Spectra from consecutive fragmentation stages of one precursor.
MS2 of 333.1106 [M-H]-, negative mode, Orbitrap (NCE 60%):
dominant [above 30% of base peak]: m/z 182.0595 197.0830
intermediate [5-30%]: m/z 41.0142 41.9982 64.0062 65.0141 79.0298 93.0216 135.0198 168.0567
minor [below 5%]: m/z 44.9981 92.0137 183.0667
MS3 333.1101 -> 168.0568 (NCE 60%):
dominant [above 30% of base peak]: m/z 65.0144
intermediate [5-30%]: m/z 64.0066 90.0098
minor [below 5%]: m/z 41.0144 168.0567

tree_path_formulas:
C17H13N6O2- -(C7H7N3O2)-> C10H6N3-
Molecular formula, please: C17H14N6O2
Annotated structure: Cn1nc(-c2ccccc2)c2c(NC(=O)c3cncc(O)c3)[nH]nc21
